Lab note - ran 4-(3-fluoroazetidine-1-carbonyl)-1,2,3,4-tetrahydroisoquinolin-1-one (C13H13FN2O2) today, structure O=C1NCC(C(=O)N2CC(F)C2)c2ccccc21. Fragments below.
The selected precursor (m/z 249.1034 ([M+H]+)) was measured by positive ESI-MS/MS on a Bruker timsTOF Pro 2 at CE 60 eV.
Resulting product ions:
mz,intensity,formula
77.0388,5,C6H5+
89.0387,100,C7H5+
91.0543,13,C7H7+
101.0391,14,C8H5+
116.0499,28,C8H6N+
117.0330,3,C8H5O+
127.0545,5,
128.0504,24,C6H7FNO+
145.0297,5,C9H5O2+
146.0594,6,C9H8NO+
CCS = 153.6
